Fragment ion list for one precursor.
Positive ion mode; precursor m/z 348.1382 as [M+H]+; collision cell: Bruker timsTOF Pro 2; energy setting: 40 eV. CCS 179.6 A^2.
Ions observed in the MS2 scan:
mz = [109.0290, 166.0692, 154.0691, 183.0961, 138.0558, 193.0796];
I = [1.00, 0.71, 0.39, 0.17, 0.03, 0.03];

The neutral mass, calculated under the [M+H]+ assumption, is 348.1382 - 1.0073 = 347.1309 Da.
72 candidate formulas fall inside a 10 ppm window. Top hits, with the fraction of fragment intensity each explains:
C10H21N9OS2 -0.4 ppm, 100%
C17H19ClFN5 -1.1 ppm, 100%
C17H21N3O3S +1.6 ppm, 100%
C12H16F3N7O2 -2.4 ppm, 100%
C14H19F2N3O5 +4.7 ppm, 100%
Fragment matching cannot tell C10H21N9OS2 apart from C17H21N3O3S; the correct formula is C17H21N3O3S (+1.6 ppm, RDBE 9).
Observed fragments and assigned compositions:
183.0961 C9H15N2S+, loss of C8H7NO3
166.0692 C9H12NS+, loss of C8H10N2O3
154.0691 C8H12NS+, loss of C9H10N2O3
109.0290 C6H5O2+, loss of C11H17N3OS
Formula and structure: C17H21N3O3S; Cc1occc1C(=O)NCC(=O)NCCc1nc2c(s1)CCCC2
